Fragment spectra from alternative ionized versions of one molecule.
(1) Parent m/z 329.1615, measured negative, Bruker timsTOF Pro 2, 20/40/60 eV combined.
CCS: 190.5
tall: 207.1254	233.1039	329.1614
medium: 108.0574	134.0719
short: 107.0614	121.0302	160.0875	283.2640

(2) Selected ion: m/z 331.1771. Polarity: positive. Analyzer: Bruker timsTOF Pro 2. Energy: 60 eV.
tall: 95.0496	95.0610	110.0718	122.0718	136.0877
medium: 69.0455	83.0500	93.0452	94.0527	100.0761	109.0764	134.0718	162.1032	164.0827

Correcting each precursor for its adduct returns 330.1688 from 329.1615 as [M-H]-; 330.1698 from 331.1771 as [M+H]+.
Q: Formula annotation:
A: C17H22N4O3
Q: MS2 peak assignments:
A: from the [M-H]- precursor, 233.1039 C11H13N4O2-; 207.1254 C10H15N4O-; 134.0719 C7H8N3-; 108.0574 C5H6N3-; 107.0614 C6H7N2-
Q: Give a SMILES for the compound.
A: c1cc(NC2COCCC2NC(=O)Cc2occc2C)nc(C)n1
